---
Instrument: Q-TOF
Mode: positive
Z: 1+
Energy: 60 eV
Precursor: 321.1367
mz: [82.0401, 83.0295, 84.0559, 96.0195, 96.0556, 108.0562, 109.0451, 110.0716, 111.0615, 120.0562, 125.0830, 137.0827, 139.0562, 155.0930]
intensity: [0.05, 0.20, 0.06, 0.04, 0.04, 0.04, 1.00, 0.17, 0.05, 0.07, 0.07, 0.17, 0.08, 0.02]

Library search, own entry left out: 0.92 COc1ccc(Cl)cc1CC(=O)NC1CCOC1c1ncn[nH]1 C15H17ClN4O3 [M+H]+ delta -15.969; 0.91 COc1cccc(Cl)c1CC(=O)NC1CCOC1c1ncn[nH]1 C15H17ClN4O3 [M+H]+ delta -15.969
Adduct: [M+H]+
Deduce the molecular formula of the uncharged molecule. C15H17FN4O3
Formula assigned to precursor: C15H18FN4O3+
Which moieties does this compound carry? amide; methoxy; benzene ring; aryl fluoride
Proposed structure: COc1ccc(F)cc1CC(=O)NC1CCOC1c1ncn[nH]1
